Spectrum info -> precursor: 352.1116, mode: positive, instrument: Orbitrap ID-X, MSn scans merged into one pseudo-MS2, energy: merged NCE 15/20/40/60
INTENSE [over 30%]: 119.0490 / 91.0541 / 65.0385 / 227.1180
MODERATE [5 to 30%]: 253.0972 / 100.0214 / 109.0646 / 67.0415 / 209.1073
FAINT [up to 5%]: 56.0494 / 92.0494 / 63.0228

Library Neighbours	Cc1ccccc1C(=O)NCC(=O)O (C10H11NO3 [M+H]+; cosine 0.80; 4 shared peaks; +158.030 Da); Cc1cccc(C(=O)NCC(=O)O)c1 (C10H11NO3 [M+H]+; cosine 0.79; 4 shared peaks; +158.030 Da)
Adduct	[M+H]+
Candidate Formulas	C19H17N3O2S (+0.5 ppm), C10H23ClFN3O5S (+3.5 ppm), C16H15F6NO (-4.2 ppm), C10H17N5O9 (+4.8 ppm); 48 CHNOPSFCl formulas within 5 ppm
Formula	C19H17N3O2S
Fragments	227.1180 C14H15N2O+; 119.0490 C8H7O+; 91.0541 C7H7+
Groups	amide; urea; benzene ring; thiophene
Smiles	Cc1ccccc1C(=O)Nc1ccccc1NC(=O)Nc1cccs1
